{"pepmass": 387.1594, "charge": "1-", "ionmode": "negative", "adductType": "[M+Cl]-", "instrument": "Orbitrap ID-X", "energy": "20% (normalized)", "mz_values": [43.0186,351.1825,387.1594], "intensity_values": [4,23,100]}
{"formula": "C20H24N4O2", "precursor_ion": "C20H24ClN4O2-", "fragments": "351.1825 C20H23N4O2-, 43.0186 C2H3O-", "groups": "amide; benzene ring; pyrazole", "smiles": "Cn1nc2c(c1CNC(=O)c1cccc(C(=O)NC3CC3)c1)CCCC2"}
